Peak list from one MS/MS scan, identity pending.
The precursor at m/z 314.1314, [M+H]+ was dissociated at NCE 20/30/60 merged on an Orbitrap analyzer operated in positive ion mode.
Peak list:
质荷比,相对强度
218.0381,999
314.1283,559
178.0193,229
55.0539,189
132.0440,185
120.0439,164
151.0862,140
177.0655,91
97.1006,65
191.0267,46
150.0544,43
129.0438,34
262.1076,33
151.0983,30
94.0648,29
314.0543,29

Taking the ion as [M+H]+, the neutral mass is 314.1314 - 1.0073 = 313.1241 Da.
18 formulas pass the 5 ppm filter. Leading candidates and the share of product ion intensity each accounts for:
C16H21ClFNO2 -1.2 ppm, 87%
C17H19N3OS -2.4 ppm, 93%
C9H21ClFN7S -3.3 ppm, 92%
Coverage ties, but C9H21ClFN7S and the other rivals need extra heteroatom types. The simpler C17H19N3OS is right (-2.4 ppm; RDBE 10).
Taking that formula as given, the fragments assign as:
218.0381 C10H8N3OS+, loss of C7H12
191.0267 C9H7N2OS+, loss of C8H13N
178.0193 C8H6N2OS+, loss of C9H14N
97.1006 C7H13+, loss of C10H7N3OS
55.0539 C4H7+, loss of C13H13N3OS
Verdict: N#CCSc1nc2ccccc2c(=O)n1CC1CCCCC1 (formula C17H19N3OS).
